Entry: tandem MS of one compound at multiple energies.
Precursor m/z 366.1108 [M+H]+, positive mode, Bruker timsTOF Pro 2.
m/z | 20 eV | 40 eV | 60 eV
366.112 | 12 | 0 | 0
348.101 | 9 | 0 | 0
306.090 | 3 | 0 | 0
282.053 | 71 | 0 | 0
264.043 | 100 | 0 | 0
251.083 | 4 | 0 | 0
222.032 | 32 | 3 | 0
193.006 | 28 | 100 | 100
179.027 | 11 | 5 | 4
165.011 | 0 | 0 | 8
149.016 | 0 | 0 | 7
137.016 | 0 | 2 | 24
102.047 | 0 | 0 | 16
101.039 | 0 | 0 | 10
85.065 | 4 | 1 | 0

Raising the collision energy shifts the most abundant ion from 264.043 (C13H11ClNO3+) to 193.006 (C10H6ClO2+).
{"formula": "C18H20ClNO5", "smiles": "Cc1c(C(=O)N(CCC(=O)O)C2CCOCC2)oc2ccc(Cl)cc12", "name": "3-[1-(5-chloro-3-methyl-1-benzofuran-2-yl)-N-(oxan-4-yl)formamido]propanoic acid"}
